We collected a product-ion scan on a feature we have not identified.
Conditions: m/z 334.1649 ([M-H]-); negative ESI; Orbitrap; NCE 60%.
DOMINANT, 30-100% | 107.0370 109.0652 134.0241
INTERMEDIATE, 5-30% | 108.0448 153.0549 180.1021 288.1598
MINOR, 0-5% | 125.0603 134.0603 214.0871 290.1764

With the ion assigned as [M-H]-, the free molecule has mass 334.1649 + 1.0073 = 335.1722.
Candidate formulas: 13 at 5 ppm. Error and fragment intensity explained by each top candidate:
C12H26N5O4P -0.2 ppm, 75%
C16H27F2NO2S -2.6 ppm, 76%
C18H25NO5 -3.3 ppm, 99%
C14H21N7O3 +4.7 ppm, 96%
Annotation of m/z 288.1598 as C17H22NO3- requires C18H25NO5; C14H21N7O3 cannot supply it.
C18H25NO5 was retained as the molecular formula: -3.3 ppm, RDBE 7, best fragment agreement.
Explained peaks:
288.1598 C17H22NO3-, loss of formic acid (or H2O + CO) (CH2O2)
180.1021 C10H14NO2-, loss of C8H10O3
153.0549 C8H9O3-, loss of C10H15NO2
134.0241 C7H4NO2-, loss of C11H20O3
109.0652 C7H9O-, loss of C11H15NO4
108.0448 C6H6NO-, loss of C12H18O4
107.0370 C6H5NO-, loss of C12H19O4
Formula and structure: C18H25NO5; CCOCCOc1cccc(NC(=O)C2CCCCC2C(=O)O)c1
